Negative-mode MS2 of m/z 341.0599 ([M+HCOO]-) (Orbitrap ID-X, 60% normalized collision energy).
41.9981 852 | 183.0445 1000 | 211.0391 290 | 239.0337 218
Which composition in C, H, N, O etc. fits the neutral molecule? C10H11F3N2O5.
